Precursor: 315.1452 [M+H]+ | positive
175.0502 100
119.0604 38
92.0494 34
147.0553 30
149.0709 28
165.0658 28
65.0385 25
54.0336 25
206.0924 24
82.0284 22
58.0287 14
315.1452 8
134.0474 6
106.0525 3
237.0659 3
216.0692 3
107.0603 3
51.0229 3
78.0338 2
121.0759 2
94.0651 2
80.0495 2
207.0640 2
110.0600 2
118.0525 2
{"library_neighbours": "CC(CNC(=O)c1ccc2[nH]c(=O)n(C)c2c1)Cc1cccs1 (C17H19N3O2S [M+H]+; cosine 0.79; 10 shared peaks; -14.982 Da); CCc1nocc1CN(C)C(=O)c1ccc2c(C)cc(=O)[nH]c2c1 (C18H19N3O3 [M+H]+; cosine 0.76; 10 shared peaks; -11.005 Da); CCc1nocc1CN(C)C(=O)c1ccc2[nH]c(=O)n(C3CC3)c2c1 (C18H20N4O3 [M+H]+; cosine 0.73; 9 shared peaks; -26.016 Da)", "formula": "C16H18N4O3", "fragments": "175.0502 C9H7N2O2+; 119.0604 C7H7N2+; 92.0494 C6H6N+", "smiles": "CCc1nocc1CN(C)C(=O)c1ccc2[nH]c(=O)n(C)c2c1", "instrument": "Orbitrap ID-X, MSn scans merged into one pseudo-MS2", "collision_energy": "stepped or merged NCE 20/30/40/60"}
